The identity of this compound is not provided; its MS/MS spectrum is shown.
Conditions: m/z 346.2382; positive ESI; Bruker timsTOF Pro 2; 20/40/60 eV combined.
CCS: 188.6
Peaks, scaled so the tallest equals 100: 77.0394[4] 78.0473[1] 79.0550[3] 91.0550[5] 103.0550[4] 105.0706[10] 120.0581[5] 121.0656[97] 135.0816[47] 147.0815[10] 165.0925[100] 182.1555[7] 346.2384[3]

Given [M+H]+, one obtains M = 346.2382 - 1.0073 = 345.2309 Da.
Only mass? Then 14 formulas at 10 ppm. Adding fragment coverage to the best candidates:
C14H31N7OS -0.5 ppm, 95%
C21H31NO3 +1.5 ppm, 100%
C15H32N5O2P +4.5 ppm, 95%
C14H28FN7O2 +6.0 ppm, 95%
Result: C21H31NO3 explains the most MS/MS signal at +1.5 ppm, RDBE 7.
Fragment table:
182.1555 C11H20NO+, loss of C10H12O2
165.0925 C10H13O2+, loss of C11H19NO
147.0815 C10H11O+, loss of C11H21NO2
135.0816 C9H11O+, loss of C12H21NO2
121.0656 C8H9O+, loss of C13H23NO2
105.0706 C8H9+, loss of C13H23NO3
91.0550 C7H7+, loss of C14H25NO3; benzyl/tropylium
Observed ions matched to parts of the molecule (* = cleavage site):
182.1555 *NC(=O)C1CCCC2CCCCC21
165.0925 *C(CCO)c1ccc(OC)cc1
147.0815 *CCC(*)c1ccc(OC)cc1
121.0656 *C(*)c1ccc(OC)cc1
Compound: COc1ccc(C(CCO)NC(=O)C2CCCC3CCCCC32)cc1; Formula: C21H31NO3
